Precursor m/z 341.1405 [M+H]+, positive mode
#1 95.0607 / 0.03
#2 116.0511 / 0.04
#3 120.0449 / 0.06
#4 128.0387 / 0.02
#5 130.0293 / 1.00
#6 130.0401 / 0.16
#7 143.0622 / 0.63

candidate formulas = C18H17FN4O2 (-1.0 ppm), C20H21ClN2O (-3.0 ppm), C14H26Cl2N2O3 (+3.5 ppm), C17H24O5S (-3.6 ppm), C12H23Cl2FN6 (-3.8 ppm); 31 CHNOPSFCl formulas within 5 ppm
formula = C18H17FN4O2
rdbe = 12
groups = amide; nitrile; benzene ring; pyrrolidine; pyrimidine; aryl fluoride
smiles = c1cc(C#N)cc(C(=O)N2CCC(Oc3ncnc(CC)c3F)C2)c1
instrument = Orbitrap ID-X
collision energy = NCE 60
